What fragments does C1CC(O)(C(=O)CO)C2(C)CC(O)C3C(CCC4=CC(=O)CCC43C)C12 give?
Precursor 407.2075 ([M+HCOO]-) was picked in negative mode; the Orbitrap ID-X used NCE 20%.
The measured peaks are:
44.9977 (14), 329.1746 (4, C20H25O4-), 331.1903 (100, C20H27O4-), 361.2012 (2, C21H29O5-), 407.2077 (4)
